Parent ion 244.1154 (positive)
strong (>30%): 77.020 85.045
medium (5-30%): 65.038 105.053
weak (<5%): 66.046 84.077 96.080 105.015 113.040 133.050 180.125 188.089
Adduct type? [M+H-H2O]+
What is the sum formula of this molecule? C12H17F2NO3
Name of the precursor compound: 1-[1-(difluoromethyl)cyclobutanecarbonyl]piperidine-3-carboxylic acid
Proposed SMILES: O=C(O)C1CCCN(C(=O)C2(C(F)F)CCC2)C1
Which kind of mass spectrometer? Bruker timsTOF Pro 2
Energy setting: 40 eV
CCS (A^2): 144.6
